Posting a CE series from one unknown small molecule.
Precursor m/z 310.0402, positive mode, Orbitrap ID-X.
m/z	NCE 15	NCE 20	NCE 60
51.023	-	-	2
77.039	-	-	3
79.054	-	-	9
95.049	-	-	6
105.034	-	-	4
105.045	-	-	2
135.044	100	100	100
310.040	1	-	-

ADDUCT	[M+H]+
FRAGMENTS	135.044 C8H7O2+
FORMULA	C15H13Cl2NO2
SMILES	C(NCc1ccc2c(c1)OCO2)c1cccc(Cl)c1Cl
